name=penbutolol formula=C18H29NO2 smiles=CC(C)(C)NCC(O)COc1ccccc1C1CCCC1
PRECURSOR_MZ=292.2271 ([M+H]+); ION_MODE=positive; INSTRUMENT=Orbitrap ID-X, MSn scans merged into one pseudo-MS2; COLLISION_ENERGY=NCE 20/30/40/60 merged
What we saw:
236.1650  100 = C14H22NO2+
292.2284  32 = C18H30NO2+
74.0599  29 = C3H8NO+
56.0494  26 = C3H6N+
201.1277  21 = C14H17O+
133.0648  19 = C9H9O+
105.0699  18 = C8H9+
168.1021  17 = C9H14NO2+
57.0698  17 = C4H9+
121.0647  9 = C8H9O+
95.0491  8 = C6H7O+
69.0698  6 = C5H9+
